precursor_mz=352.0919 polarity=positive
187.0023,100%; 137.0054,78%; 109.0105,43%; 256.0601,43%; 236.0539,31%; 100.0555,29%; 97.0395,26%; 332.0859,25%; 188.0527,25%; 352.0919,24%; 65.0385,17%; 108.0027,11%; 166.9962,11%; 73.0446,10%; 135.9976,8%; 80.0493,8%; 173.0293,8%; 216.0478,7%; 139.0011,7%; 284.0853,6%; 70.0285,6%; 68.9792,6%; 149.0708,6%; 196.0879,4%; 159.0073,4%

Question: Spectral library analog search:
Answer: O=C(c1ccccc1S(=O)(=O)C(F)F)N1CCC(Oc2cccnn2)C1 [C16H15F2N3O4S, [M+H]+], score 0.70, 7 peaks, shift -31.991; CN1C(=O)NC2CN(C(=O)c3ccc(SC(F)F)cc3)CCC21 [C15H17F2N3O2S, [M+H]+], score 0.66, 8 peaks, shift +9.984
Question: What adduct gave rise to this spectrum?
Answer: [M+H]+
Question: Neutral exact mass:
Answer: 351.0853
Question: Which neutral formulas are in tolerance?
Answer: C19H14FN3OS (+1.3 ppm), C16H15F2N3O2S (-1.9 ppm), C11H24ClFNO4PS (+2.9 ppm), C13H17Cl2F2N5 (+4.9 ppm); 53 CHNOPSFCl formulas within 5 ppm
Question: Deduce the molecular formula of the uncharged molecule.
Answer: C16H15F2N3O2S
Question: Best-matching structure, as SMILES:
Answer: O=C(c1ccccc1SC(F)F)N1CCC(Oc2ccncn2)C1
Question: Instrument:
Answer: Orbitrap ID-X, MSn scans merged into one pseudo-MS2
Question: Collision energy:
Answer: merged NCE 15/20/40/60
